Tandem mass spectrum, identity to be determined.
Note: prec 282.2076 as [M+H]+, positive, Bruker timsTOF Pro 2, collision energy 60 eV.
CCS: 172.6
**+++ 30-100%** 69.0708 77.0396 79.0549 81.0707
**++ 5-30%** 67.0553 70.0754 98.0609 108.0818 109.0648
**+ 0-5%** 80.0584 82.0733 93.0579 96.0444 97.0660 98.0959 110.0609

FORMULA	C16H27NO3
SMILES	O=C(O)C(CNC(=O)C1CCCCCCC1)CC1CC1
NAME	3-(cyclooctylformamido)-2-(cyclopropylmethyl)propanoic acid
